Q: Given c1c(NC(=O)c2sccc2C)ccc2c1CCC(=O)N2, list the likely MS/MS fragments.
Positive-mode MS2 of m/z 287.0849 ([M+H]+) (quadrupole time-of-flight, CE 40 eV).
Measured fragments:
ProductMz  rel_int
125.006    100.0
147.056    6.9
161.071    9.4
162.078    6.7
189.066    12.1
287.085    9.2
